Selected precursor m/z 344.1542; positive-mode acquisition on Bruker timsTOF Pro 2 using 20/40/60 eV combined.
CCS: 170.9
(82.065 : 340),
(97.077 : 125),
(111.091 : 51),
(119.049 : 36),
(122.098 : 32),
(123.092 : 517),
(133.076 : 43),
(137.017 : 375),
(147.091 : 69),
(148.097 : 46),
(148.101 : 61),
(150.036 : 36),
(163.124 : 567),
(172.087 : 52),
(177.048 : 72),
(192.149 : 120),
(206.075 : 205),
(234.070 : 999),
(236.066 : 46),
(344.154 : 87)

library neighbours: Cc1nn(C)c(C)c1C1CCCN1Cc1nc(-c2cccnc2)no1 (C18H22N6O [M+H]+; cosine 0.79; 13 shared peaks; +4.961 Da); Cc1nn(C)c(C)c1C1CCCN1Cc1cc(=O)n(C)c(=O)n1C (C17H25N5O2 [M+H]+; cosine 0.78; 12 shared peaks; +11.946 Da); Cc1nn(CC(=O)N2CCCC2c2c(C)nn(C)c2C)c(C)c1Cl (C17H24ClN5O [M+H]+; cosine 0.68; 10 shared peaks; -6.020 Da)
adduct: [M+H]+
neutral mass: 343.1467
candidate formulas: C17H21N5OS (+0.7 ppm), C12H24F2N3O4P (-0.9 ppm), C12H16F3N9 (-3.4 ppm), C17H18FN5O2 (+7.2 ppm), C11H21ClF3N7 (-8.7 ppm); 50 CHNOPSFCl formulas within 10 ppm
formula: C17H21N5OS
smiles: Cc1nn(C)c(C)c1C1CCCN1Cc1nc(-c2ccsc2)no1
name: 3-(thiophen-3-yl)-5-{[2-(1,3,5-trimethyl-1H-pyrazol-4-yl)pyrrolidin-1-yl]methyl}-1,2,4-oxadiazole
